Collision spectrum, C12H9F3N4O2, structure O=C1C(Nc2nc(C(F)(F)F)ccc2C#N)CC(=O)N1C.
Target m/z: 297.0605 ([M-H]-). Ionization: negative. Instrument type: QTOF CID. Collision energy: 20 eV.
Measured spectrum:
30-100%: 186.028 [C7H3F3N3-], 297.060 [C12H8F3N4O2-]
5-30%: 212.044 [C9H5F3N3-], 240.039 [C10H5F3N3O-], 269.066 [C11H8F3N4O-]
0-5%: 270.049 [C11H7F3N3O2-]
Collision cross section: 159.6
